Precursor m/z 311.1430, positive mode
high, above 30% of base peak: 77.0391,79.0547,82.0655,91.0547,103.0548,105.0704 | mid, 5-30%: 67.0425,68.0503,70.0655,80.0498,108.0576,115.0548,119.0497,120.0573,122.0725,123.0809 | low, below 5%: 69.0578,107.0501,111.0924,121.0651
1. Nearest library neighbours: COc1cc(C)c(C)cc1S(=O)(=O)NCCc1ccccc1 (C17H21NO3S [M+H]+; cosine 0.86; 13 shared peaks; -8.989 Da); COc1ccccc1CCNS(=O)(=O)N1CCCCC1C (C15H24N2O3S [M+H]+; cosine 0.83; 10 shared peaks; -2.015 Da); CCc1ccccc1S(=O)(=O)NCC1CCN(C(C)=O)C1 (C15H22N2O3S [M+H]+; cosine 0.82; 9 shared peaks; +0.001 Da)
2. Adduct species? [M+H]+
3. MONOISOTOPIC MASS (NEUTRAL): 310.1351
4. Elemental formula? C15H22N2O3S
5. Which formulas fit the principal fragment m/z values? 105.0704 C8H9+, 103.0548 C8H7+, 91.0547 C7H7+, 79.0547 C6H7+, 77.0391 C6H5+
6. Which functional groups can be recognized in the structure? methoxy, secondary amine, sulfonamide, benzene ring, pyrrolidine
7. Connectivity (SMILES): COc1cc(C)cc(C)c1S(=O)(=O)N1CCC2CNCC21
8. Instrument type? Bruker timsTOF Pro 2
9. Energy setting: 60 eV
10. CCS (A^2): 170.1
